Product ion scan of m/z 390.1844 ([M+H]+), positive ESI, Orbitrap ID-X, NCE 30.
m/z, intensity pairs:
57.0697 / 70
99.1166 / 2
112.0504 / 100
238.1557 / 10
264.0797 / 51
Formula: C17H25F2N3O5
Fragments: 264.0797 C9H12F2N3O4+, 112.0504 C4H6N3O+, 57.0697 C4H9+
Diagnostic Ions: 57.0697 = butyl cation
Smiles: CCCC(CCC)C(=O)Nc1ccn(C2OC(CO)C(O)C2(F)F)c(=O)n1
